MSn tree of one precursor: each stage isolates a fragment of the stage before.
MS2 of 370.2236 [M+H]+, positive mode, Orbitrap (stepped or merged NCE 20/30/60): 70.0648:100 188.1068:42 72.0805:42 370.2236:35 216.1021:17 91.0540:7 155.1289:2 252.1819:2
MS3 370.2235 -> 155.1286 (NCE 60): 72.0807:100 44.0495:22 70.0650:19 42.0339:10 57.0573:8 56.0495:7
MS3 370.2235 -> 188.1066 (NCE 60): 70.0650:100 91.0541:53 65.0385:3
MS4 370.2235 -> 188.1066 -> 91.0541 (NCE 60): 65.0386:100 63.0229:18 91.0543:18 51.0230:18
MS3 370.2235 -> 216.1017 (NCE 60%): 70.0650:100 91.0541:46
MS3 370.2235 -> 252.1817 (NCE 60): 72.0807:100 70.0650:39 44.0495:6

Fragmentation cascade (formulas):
C20H28N5O2+ -(C13H13NO2)-> C7H15N4+
C20H28N5O2+ -(C8H14N4O)-> C12H14NO+ -(C5H7NO)-> C7H7+
C20H28N5O2+ -(C7H14N4)-> C13H14NO2+
C20H28N5O2+ -(C8H6O)-> C12H22N5O+
- Give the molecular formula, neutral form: C20H27N5O2
- Putative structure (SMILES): n1c(NC(=O)C2CCCN2C(=O)Cc2ccccc2)ccn1CCN(C)C
